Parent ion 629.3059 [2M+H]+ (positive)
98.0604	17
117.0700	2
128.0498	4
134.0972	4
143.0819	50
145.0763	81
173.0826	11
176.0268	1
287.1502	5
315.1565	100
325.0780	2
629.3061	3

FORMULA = C15H18N6O2
RDBE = 10
SMILES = CC(NC(=O)C1CCCC(=O)N1)c1ccc(-c2nn[nH]n2)cc1
INSTRUMENT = Bruker timsTOF Pro 2
COLLISION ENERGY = stepped 20/40/60 eV
CCS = 236.1
